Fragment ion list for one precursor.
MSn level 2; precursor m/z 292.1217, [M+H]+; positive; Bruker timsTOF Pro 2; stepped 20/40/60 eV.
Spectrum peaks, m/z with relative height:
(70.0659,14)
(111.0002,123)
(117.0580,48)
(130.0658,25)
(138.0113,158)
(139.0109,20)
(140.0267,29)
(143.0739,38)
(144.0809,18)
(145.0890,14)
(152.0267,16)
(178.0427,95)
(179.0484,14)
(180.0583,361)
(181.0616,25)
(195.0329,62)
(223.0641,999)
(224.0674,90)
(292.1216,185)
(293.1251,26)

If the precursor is [M+H]+, then M = 292.1217 - 1.0073 = 291.1144 Da.
We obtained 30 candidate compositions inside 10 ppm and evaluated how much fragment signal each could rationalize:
C8H17F4N5S +1.2 ppm, 55%
C15H18ClN3O +2.0 ppm, 92%
C14H18N3O2P +2.6 ppm, 92%
C13H14FN5O2 +4.4 ppm, 86%
Fragment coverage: C15H18ClN3O equals C14H18N3O2P. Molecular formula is C15H18ClN3O (+2.0 ppm, RDBE 8).
Taking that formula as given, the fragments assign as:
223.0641 C11H12ClN2O+, loss of C4H7N
180.0583 C10H11ClN+, loss of C5H8N2O
178.0427 C10H9ClN+, loss of C5H10N2O
138.0113 C7H5ClN+, loss of C8H14N2O
111.0002 C6H4Cl+, loss of C9H15N3O
The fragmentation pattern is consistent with c1cc(N2CCC(NC(=O)N3CC(=C)C3)C2)ccc1Cl, formula C15H18ClN3O.
Alternative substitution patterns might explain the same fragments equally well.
